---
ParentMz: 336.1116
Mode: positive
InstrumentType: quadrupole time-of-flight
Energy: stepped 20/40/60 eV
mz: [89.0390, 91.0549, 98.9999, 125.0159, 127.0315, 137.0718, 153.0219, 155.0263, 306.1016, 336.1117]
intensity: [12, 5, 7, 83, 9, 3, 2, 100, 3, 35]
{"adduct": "[M+H]+", "formula": "C16H18ClN3O3", "smiles": "COc1ccc(Cl)cc1CNC(=O)Cn1cc2c(n1)CCOC2"}
